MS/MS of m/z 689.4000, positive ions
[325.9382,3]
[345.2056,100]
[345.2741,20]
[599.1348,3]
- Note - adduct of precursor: [2M+H]+
- MONOISOTOPIC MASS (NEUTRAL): 344.1961
- what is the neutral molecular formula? C17H24N6O2
- Precursor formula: C34H49N12O4+
- Which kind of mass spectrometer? Bruker timsTOF Pro 2
- Which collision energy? 40 eV
- CCS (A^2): 263.1
